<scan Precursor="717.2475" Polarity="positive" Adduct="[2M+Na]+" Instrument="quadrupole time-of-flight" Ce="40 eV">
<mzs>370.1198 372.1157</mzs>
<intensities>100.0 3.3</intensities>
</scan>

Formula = C17H21N3O3S
